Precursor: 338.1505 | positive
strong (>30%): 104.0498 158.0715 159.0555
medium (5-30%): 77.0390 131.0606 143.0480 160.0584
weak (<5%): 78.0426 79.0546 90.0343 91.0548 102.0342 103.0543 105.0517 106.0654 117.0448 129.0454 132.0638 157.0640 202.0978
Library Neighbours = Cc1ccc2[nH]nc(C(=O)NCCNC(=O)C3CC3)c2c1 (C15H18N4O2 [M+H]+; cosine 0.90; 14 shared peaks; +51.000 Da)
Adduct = [M+H]+
Formula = C19H19N3O3
Groups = amide, alcohol, benzene ring, pyrazole
Smiles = Cn1nc(C(=O)N2CCOc3ccccc3C2CO)c2ccccc21
Name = [4-(1-methyl-1H-indazole-3-carbonyl)-2,3,4,5-tetrahydro-1,4-benzoxazepin-5-yl]methanol
Instrument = Bruker timsTOF Pro 2
Collision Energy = 60 eV
Ccs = 254.1
